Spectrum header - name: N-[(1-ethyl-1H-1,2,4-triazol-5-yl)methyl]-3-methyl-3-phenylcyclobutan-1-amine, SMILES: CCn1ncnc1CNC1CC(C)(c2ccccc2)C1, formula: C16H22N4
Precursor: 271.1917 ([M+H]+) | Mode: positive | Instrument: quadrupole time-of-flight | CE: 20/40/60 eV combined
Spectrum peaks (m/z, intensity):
> mz[70.042]=9 "C2H4N3+"
> mz[91.055]=33 "C7H7+"
> mz[98.072]=38 "C4H8N3+"
> mz[105.071]=16 "C8H9+"
> mz[115.055]=22 "C9H7+"
> mz[117.071]=40 "C9H9+"
> mz[128.063]=8 "C10H8+"
> mz[129.071]=9 "C10H9+"
> mz[130.078]=16 "C10H10+"
> mz[145.102]=100 "C11H13+"
> mz[174.129]=55 "C12H16N+"
> mz[271.193]=17 "C16H23N4+"
